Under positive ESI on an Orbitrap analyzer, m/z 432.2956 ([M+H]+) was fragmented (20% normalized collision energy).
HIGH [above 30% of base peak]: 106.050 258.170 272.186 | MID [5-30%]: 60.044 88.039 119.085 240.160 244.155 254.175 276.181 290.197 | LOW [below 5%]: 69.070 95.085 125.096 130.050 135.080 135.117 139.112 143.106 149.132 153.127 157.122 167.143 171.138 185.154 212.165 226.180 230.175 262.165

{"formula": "C22H41NO7", "smiles": "CCC(C)CCC(O)CC(=O)OC(CCCCC(C)C)CC(=O)NC(CO)C(=O)O"}
